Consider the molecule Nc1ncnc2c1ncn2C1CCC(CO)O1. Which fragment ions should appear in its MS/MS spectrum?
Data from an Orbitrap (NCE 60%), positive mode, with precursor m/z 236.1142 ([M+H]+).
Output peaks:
ABUNDANT, >30% at m/z 136.062 [C5H6N5+].
LESS ABUNDANT, 5-30% at m/z 137.046 / 119.035 [C5H3N4+] / 94.040 / 57.033 [C3H5O+] / 55.054 [C4H7+].
